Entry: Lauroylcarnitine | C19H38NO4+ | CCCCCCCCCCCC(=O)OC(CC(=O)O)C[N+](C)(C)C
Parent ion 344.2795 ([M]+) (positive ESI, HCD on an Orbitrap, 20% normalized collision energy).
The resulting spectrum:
344.2794/100 <C19H38NO4+>
85.0283/48 <C4H5O2+>
285.2064/17 <C16H29O4+>
60.0807/11 <C3H10N+>
183.1745/5 <C12H23O+>
